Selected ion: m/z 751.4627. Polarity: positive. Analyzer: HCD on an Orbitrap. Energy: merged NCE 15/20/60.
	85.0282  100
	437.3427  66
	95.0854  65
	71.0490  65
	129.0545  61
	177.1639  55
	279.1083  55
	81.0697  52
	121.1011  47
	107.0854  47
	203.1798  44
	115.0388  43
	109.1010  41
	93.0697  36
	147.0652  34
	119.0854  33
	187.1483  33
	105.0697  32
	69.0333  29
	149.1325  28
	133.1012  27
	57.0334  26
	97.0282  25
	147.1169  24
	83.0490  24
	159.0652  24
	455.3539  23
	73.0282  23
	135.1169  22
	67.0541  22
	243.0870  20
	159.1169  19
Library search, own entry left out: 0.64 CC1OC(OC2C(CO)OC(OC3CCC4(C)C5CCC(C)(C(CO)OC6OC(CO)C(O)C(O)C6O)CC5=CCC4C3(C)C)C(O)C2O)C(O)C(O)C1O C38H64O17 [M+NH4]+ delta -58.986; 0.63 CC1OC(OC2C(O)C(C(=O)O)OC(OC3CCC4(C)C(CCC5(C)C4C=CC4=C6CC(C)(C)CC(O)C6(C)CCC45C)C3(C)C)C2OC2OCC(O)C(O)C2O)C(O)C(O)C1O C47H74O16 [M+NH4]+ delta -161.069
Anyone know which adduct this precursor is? [M+H]+
Anyone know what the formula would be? C41H66O12
Label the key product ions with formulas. 437.3427 C30H45O2+; 95.0854 C7H11+; 85.0282 C4H5O2+
How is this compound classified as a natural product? Terpenoids / Triterpenoids
Name: Pulchinenoside A
In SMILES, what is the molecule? C=C(C)C1CCC2(C(=O)O)CCC3(C)C(CCC4C5(C)CCC(OC6OCC(O)C(O)C6OC6OC(C)C(O)C(O)C6O)C(C)(CO)C5CCC43C)C12
What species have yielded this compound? Pulsatilla cernua, Pulsatilla chinensis
